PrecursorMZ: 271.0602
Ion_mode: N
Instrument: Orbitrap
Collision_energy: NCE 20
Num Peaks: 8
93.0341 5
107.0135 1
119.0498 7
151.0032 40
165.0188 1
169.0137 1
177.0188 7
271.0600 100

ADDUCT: [M-H]-
FORMULA: C15H12O5
NP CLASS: Shikimates and Phenylpropanoids; Flavonoids
NAME: naringenin
SMILES: c1(O)ccc(C2CC(=O)c3c(O)cc(O)cc3O2)cc1
